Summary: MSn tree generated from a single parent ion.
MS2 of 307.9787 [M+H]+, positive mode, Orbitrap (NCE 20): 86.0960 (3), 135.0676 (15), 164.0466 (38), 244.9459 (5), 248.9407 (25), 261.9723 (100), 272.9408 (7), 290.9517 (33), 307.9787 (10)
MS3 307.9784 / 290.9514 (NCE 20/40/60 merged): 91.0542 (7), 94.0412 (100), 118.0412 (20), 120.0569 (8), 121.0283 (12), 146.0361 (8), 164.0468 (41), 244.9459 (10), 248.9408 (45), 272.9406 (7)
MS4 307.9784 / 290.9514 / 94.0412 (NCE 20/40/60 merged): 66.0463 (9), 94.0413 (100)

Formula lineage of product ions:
C9H11INO3+, minus H3N gives C9H8IO3+, minus C3H2IO2 gives C6H6O+
{"formula": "C9H10INO3", "np_class": "Amino acids and Peptides / Small peptides", "name": "3-Iodo-L-tyrosine", "smiles": "NC(Cc1ccc(O)c(I)c1)C(=O)O"}
